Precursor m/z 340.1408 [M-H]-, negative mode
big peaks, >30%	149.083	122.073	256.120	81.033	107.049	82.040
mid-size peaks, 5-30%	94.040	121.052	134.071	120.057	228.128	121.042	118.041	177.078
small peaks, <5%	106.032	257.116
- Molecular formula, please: C17H19N5O3
- PRECURSOR_FORMULA: C17H18N5O3-
- Please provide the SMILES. O=C(O)c1ccc(C(=O)N2CCCC(c3nncn3C3CC3)C2)nc1
- State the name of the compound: 6-[3-(4-cyclopropyl-4H-1,2,4-triazol-3-yl)piperidine-1-carbonyl]pyridine-3-carboxylic acid
- Which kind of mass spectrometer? Bruker timsTOF Pro 2
- Collision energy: 60 eV
- CCS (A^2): 191.0
